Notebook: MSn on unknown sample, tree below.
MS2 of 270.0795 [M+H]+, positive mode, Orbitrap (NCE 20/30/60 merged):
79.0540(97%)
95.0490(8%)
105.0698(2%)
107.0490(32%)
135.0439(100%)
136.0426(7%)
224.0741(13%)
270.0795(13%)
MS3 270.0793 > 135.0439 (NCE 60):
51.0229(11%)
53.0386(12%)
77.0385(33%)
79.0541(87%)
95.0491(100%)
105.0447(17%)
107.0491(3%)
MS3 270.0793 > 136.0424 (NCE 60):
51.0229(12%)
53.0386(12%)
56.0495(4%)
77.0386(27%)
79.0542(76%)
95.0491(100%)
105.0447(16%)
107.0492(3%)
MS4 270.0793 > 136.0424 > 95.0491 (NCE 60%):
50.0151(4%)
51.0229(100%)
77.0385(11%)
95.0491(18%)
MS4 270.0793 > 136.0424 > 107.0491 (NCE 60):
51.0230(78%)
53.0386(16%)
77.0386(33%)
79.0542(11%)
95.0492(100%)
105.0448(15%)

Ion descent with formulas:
C12H16NO4S+ -(C4H9NO2S)-> C8H7O2+
C12H16NO4S+ -(C8H6O2)-> C4H10NO2S+
{"formula": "C12H15NO4S", "smiles": "O=C(O)C(c1ccccc1)N1CCS(=O)(=O)CC1"}
